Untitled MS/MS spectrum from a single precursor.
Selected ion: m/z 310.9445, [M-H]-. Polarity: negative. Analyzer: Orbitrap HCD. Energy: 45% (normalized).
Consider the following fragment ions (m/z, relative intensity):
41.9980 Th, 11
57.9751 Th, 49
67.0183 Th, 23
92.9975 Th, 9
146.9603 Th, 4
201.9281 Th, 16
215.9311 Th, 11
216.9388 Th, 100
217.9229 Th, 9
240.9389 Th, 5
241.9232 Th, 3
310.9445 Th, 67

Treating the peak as [M-H]- leaves a neutral of 310.9445 + 1.0073 = 311.9518 Da.
5 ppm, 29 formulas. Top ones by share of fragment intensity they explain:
C11H6ClN2O3PS -2.4 ppm, 98%
C12H6Cl2N2O2S -3.0 ppm, 98%
C7H8ClF3O4S2 +4.2 ppm, 63%
C6H8F3O5PS2 +4.8 ppm, 73%
C10H5Cl2F3N2S +4.9 ppm, 75%
Tied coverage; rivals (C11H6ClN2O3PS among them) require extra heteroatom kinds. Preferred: C12H6Cl2N2O2S, -3.0 ppm, RDBE 10.
Fragment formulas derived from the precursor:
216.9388 C7H3Cl2N2S-, loss of C5H2O2
215.9311 C7H2Cl2N2S-, loss of C5H3O2
201.9281 C7H2Cl2NS-, loss of C5H3NO2
92.9975 C5HO2-, loss of C7H4Cl2N2S
67.0183 C4H3O-, loss of C8H2Cl2N2OS
41.9980 CNO-, loss of C11H5Cl2NOS; cyanate
ID: O=C(Nc1nc2c(Cl)ccc(Cl)c2s1)c1ccco1  FORMULA: C12H6Cl2N2O2S
